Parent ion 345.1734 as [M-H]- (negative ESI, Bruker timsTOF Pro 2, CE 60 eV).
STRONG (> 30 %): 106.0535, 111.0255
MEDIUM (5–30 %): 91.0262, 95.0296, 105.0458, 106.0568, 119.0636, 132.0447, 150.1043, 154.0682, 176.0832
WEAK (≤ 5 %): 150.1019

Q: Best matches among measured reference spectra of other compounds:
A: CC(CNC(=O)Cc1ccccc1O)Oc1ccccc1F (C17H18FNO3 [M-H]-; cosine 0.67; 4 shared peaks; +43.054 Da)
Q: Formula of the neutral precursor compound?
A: C18H23FN4O2
Q: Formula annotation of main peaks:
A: 176.0832 C9H10N3O-, 154.0682 C8H9FNO-, 150.1019 C8H12N3-, 132.0447 C8H6NO-, 111.0255 C6H4FO-, 106.0535 C6H6N2-, 105.0458 C6H5N2-, 95.0296 C6H4F-
Q: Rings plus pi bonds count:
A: 9
Q: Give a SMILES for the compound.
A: COc1cccc(F)c1C(C)NC(=O)N1CCCCC1c1cn[nH]c1
